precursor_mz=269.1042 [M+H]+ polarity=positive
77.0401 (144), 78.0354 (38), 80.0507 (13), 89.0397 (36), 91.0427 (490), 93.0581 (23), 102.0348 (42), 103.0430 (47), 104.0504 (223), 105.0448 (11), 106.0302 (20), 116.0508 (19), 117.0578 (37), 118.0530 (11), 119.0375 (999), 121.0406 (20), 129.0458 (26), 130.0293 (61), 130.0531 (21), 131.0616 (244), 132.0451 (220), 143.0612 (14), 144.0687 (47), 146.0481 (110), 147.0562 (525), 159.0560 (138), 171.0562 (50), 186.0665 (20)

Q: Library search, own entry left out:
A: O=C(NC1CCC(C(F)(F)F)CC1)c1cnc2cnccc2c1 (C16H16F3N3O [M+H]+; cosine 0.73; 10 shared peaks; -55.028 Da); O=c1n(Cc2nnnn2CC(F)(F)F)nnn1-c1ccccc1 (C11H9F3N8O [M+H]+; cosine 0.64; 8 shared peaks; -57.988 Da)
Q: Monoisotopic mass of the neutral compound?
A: 268.0960
Q: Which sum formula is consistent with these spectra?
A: C14H12N4O2
Q: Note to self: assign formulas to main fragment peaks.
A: 159.0560 C9H7N2O+; 147.0562 C8H7N2O+; 146.0481 C8H6N2O+; 131.0616 C8H7N2+; 130.0293 C8H4NO+
Q: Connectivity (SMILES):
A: O=c1nc2cccccc-2n1Cc1noc(C2CC2)n1
Q: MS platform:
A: Bruker timsTOF Pro 2
Q: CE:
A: 60 eV
Q: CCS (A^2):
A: 163.0
